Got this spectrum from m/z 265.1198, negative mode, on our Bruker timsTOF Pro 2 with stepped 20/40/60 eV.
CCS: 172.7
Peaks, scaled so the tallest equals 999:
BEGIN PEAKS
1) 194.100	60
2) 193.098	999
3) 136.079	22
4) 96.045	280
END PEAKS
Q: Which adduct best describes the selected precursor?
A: [M-H]-
Q: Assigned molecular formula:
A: C13H18N2O4
Q: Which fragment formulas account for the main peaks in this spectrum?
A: 193.098 C10H13N2O2-, 96.045 C5H6NO-
Q: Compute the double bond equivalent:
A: 6
Q: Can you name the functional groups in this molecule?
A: carboxylic acid, amide
Q: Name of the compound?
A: 3-[N-(cyclopropylmethyl)-1-(3,5-dimethyl-1,2-oxazol-4-yl)formamido]propanoic acid
Q: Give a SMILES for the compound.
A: Cc1noc(C)c1C(=O)N(CCC(=O)O)CC1CC1
